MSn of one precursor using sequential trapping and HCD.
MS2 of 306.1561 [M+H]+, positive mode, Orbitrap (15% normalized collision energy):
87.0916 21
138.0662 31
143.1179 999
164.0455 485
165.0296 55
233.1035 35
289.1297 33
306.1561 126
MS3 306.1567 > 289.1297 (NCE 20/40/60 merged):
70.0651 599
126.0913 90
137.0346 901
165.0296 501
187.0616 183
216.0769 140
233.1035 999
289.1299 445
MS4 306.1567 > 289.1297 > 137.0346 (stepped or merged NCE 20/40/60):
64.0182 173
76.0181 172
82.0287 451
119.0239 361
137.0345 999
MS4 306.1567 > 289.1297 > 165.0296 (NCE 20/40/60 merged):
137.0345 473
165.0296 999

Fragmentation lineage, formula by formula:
C14H20N5O3+ -(H3N)-> C14H17N4O3+ -(C8H12N2O)-> C6H5N2O2+
1. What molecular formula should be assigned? C14H19N5O3
2. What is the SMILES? CCC(=O)N1CCC(NC(=O)Nc2ccc(C(N)=O)nc2)C1
